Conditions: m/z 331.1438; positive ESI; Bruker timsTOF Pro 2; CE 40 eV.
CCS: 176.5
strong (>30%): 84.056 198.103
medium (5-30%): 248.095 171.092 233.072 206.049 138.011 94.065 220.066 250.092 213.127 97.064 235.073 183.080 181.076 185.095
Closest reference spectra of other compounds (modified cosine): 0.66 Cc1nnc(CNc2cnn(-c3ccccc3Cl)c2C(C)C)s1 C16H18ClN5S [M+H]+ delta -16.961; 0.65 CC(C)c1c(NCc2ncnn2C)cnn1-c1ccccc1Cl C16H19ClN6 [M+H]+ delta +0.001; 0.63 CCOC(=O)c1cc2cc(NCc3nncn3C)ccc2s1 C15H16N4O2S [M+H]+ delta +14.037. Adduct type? [M+H]+. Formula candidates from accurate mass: C16H19ClN6 (+1.7 ppm), C9H21F2N6O3P (-4.7 ppm), C19H23O3P (-5.9 ppm), C11H21F3N4O2S (+8.5 ppm), C16H24FO4P (-9.4 ppm); 59 CHNOPSFCl formulas within 10 ppm. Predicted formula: C16H19ClN6. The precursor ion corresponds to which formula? C16H20ClN6+. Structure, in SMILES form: c1nnn(C)c1CNc1cnn(-c2ccccc2Cl)c1C(C)C.
